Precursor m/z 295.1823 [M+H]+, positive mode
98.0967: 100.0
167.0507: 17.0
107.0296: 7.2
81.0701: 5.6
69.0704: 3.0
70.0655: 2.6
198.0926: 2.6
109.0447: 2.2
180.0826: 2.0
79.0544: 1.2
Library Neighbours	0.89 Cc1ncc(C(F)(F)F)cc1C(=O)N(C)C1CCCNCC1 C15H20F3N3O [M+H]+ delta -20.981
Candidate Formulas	C16H23FN2O2 (+2.3 ppm), C14H28FO3P (-3.4 ppm), C19H22N2O (+6.2 ppm); 13 CHNOPSFCl formulas within 10 ppm
Formula	C16H23FN2O2
Smiles	COCc1ccc(C(=O)N(C)C2CCCNCC2)cc1F
Instrument	Bruker timsTOF Pro 2
Collision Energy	40 eV
Ccs	174.8
